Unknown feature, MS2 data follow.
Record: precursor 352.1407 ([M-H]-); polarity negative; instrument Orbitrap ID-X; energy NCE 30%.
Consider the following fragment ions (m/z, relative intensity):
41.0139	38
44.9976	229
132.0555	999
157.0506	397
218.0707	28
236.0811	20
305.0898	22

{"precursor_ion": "C18H18N5O3-", "fragments": "41.0139 CHN2-", "formula": "C18H19N5O3", "rdbe": "12", "smiles": "COc1cc(OC)c(C2N=C(N)Nc3nc4ccccc4n32)cc1OC", "name": "4-(2,4,5-trimethoxyphenyl)-1,4-dihydro[1,3,5]triazino[1,2-a]benzimidazol-2-amine"}
